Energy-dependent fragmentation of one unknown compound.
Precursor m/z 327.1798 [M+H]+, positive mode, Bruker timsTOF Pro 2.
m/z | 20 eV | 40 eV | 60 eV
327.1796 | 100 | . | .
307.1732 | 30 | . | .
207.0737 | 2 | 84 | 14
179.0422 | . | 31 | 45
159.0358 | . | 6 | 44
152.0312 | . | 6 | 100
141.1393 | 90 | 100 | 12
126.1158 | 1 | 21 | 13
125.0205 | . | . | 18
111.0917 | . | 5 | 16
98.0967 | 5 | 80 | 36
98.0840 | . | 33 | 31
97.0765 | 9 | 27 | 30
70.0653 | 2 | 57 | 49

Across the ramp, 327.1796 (C16H22F3N4+) is the base peak at the low end and 152.0312 (C8H4F2N+) at the high end.
FRAGMENTS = 307.1732 C16H21F2N4+; 207.0737 C11H9F2N2+; 179.0422 C9H5F2N2+; 152.0312 C8H4F2N+; 141.1393 C8H17N2+; 126.1158 C7H14N2+; 125.0205 C7H3F2+; 111.0917 C6H11N2+
FORMULA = C16H21F3N4
SMILES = CC(CN1CCN(C)CC1)Nc1cc(C#N)ccc1C(F)(F)F
NAME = 3-{[1-(4-methylpiperazin-1-yl)propan-2-yl]amino}-4-(trifluoromethyl)benzonitrile
